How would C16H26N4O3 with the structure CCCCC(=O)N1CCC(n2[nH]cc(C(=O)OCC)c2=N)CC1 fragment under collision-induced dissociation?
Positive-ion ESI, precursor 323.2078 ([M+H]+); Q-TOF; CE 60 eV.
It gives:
- 82.066 0.036 "C5H8N+"
- 84.082 0.844 "C5H10N+"
- 85.066 0.024 "C5H9O+"
- 110.036 1.000 "C4H4N3O+"
- 122.034 0.029 "C5H4N3O+"
- 128.045 0.168 "C4H6N3O2+"
- 156.077 0.042 "C6H10N3O2+"
- 168.138 0.025 "C10H18NO+"
CCS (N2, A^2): 177.7
